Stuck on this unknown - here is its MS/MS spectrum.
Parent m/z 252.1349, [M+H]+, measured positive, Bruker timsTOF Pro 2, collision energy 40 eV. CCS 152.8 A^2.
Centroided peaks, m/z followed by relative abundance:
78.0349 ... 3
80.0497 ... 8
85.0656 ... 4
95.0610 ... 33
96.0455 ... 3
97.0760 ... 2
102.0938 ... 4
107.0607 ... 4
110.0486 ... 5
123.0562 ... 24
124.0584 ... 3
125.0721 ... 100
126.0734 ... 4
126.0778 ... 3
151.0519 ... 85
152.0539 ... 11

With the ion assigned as [M+H]+, the free molecule has mass 252.1349 - 1.0073 = 251.1276.
Even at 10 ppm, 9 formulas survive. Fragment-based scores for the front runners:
C12H17N3O3 +2.5 ppm, 92%
C10H22NO4P -4.1 ppm, 30%
C11H22ClNO3 -4.8 ppm, 30%
C7H18ClN7O +5.9 ppm, 33%
C10H14FN7 -7.4 ppm, 65%
In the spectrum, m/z 151.0519 is attributed to C7H7N2O2+ from C12H17N3O3, which C10H14FN7 cannot reproduce.
Taking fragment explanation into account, C12H17N3O3 ranks highest (+2.5 ppm; RDBE 6).
Interpreting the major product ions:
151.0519 C7H7N2O2+, loss of C5H11NO
125.0721 C6H9N2O+, loss of C6H9NO2
123.0562 C6H7N2O+, loss of C6H11NO2
110.0486 C5H6N2O+, loss of C7H12NO2
107.0607 C6H7N2+, loss of C6H11NO3
102.0938 C5H12NO+, loss of C7H6N2O2
95.0610 C5H7N2+, loss of C7H11NO3
85.0656 C5H9O+, loss of C7H9N3O2
80.0497 C5H6N+, loss of C7H12N2O3
The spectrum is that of 1-(1-methyl-2-oxo-1,2-dihydropyridin-3-yl)-3-[(oxolan-2-yl)methyl]urea, C12H17N3O3, SMILES Cn1cccc(NC(=O)NCC2CCCO2)c1=O.
Exact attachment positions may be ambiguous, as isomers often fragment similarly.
